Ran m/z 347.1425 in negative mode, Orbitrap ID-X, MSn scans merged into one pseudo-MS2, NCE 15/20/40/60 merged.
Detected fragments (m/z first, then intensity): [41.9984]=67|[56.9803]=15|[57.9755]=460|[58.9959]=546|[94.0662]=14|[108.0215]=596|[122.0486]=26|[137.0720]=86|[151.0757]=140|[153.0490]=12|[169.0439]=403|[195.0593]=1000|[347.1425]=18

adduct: [M-H]-
neutral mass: 348.1508
precursor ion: C18H23N2O3S-
fragments: 195.0593 C9H11N2OS-, 169.0439 C7H9N2OS-, 151.0757 C9H11O2-, 137.0720 C7H9N2O-, 108.0215 C6H4O2-, 58.9959 C2H3S-, 41.9984 CNO-
diagnostic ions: 41.9984 = cyanate
formula: C18H24N2O3S
rdbe: 8
groups: thioether; benzene ring; pyrimidine
smiles: CCc1c(C)[nH]c(SCCOc2ccc(OC(C)C)cc2)nc1=O
